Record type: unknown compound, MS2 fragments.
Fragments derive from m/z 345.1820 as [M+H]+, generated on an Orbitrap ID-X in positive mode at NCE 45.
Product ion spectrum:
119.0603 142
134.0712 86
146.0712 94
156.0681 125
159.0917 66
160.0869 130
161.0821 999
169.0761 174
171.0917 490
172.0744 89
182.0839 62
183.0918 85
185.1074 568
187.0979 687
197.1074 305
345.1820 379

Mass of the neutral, [M+H]+ basis: 345.1820 - 1.0073 = 344.1747 Da
Mass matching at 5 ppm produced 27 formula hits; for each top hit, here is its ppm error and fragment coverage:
C20H20N6 -0.6 ppm, 100%
C10H26FN6O4P +2.9 ppm, 40%
C19H24N2O4 +3.2 ppm, 49%
C17H21FN6O -4.0 ppm, 100%
Parsimony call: C20H20N6 (-0.6 ppm, RDBE 14) beats C17H21FN6O, which covers the fragments equally but needs more heteroatom kinds.
Top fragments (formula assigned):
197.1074 C13H13N2+, loss of C7H8N4
187.0979 C10H11N4+, loss of C10H10N2
185.1074 C12H13N2+, loss of C8H8N4
171.0917 C11H11N2+, loss of C9H10N4
161.0821 C8H9N4+, loss of C12H12N2
Each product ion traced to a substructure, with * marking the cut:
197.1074 *CC(C*)n1c(C2CC2)nc2ccccc21
187.0979 *C1CN(c2cc(C)nc3ccnn23)C1
171.0917 *C(*)n1c(C2CC2)nc2ccccc21
So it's Cc1cc(N2CC(n3c(C4CC4)nc4ccccc43)C2)n2nccc2n1, which fits C20H20N6.
